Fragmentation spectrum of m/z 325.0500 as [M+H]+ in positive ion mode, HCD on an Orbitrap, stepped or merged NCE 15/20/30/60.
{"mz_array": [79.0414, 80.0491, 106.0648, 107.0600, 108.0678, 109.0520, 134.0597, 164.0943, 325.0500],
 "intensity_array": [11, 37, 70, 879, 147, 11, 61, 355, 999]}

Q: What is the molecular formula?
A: C15H14Cl2N2O2
Q: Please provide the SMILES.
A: CC(Oc1ccc(Cl)cc1Cl)C(=O)NCc1ccncc1
Q: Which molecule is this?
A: 2-(2,4-dichlorophenoxy)-N-(pyridin-4-ylmethyl)propanamide
